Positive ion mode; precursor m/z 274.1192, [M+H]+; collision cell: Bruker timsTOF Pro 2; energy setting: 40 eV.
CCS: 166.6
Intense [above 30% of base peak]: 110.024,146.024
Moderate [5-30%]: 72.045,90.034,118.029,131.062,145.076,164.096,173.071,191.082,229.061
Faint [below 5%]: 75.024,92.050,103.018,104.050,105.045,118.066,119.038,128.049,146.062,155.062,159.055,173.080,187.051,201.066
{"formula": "C14H15N3O3", "smiles": "Cc1cc(C(=O)Nc2cccc(C(=O)N(C)C)c2)no1", "name": "N-[3-(dimethylcarbamoyl)phenyl]-5-methyl-1,2-oxazole-3-carboxamide"}
